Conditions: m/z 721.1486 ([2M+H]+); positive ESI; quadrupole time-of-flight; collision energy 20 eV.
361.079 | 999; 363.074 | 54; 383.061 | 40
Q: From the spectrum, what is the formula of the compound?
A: C13H14F2N4O4S
